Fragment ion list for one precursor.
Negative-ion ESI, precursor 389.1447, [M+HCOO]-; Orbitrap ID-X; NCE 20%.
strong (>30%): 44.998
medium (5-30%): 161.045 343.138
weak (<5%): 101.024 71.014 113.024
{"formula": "C16H24O8", "class": "Organooxygen compounds / Carbohydrates and carbohydrate conjugates", "smiles": "COc1ccc(C(OC2OC(CO)C(O)C(O)C2O)C(C)O)cc1"}
